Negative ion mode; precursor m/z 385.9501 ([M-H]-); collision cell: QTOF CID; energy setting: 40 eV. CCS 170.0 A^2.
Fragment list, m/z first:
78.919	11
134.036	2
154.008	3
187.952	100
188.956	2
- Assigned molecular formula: C14H11BrFNO4S
- Which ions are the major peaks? 187.952 C6H4BrFN-; 78.919 Br-
- Characteristic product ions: 78.919 = bromide
- What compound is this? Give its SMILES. Cc1ccc(C(=O)O)cc1S(=O)(=O)Nc1ccc(F)cc1Br
